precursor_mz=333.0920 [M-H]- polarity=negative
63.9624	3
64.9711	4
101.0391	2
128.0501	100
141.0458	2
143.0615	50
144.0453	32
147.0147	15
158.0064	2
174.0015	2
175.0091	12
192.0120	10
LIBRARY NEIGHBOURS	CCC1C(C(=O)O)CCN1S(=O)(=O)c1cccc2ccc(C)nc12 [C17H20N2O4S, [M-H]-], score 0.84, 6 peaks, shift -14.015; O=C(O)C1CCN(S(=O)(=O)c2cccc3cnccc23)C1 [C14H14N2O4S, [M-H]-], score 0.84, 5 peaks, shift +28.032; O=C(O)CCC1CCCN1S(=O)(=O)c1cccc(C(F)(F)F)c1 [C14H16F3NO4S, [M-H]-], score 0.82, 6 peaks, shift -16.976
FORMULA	C16H18N2O4S
PRECURSOR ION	C16H17N2O4S-
FRAGMENTS	192.0120 C9H6NO2S-, 147.0147 C8H5NS-, 128.0501 C9H6N-, 64.9711 HO2S-, 63.9624 O2S-
SMILES	O=C(O)CC1CCCCN1S(=O)(=O)c1cccc2cnccc12
INSTRUMENT	Bruker timsTOF Pro 2
COLLISION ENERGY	60 eV
CCS	174.8
